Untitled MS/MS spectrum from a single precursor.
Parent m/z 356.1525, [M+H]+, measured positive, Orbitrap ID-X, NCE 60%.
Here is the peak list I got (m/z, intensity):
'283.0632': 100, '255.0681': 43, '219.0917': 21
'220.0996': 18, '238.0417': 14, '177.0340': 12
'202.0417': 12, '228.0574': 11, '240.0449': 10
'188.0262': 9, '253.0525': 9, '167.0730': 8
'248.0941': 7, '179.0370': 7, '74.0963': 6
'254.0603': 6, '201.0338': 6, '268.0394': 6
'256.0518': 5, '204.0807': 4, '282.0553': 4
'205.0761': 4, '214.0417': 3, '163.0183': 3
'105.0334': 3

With [M+H]+ as the ion type, we get M = 356.1525 - 1.0073 = 355.1452.
There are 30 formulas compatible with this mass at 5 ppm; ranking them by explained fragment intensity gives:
C20H22ClN3O +0.2 ppm, 96%
C19H22N3O2P +0.7 ppm, 92%
C9H20F2N9O2P +1.9 ppm, 82%
C10H20ClF2N9O +1.4 ppm, 81%
Record: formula C20H22ClN3O; mass accuracy +0.2 ppm; RDBE 11; chosen by fragment support.
Fragment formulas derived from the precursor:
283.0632 C16H12ClN2O+, loss of diethylamine (C4H11N)
255.0681 C15H12ClN2+, loss of C5H11NO
253.0525 C15H10ClN2+, loss of C5H13NO
238.0417 C15H9ClN+, loss of C5H14N2O
220.0996 C15H12N2+, loss of C5H11ClNO
219.0917 C15H11N2+, loss of C5H12ClNO
179.0370 C9H8ClN2+, loss of C11H15NO
Substructures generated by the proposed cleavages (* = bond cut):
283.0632 *Cc1cc(Nc2ccnc3cc(Cl)ccc23)ccc1O
255.0681 *c1ccc(Nc2ccnc3cc(Cl)ccc23)cc1*
253.0525 *c1ccc(Nc2ccnc3cc(Cl)ccc23)cc1*
179.0370 *Nc1ccnc2cc(Cl)ccc12
Result: amodiaquine | C20H22ClN3O | CCN(CC)Cc1cc(Nc2ccnc3cc(Cl)ccc23)ccc1O
Q: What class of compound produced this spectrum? Organoheterocyclic compounds > Quinolines and derivatives > Aminoquinolines and derivatives
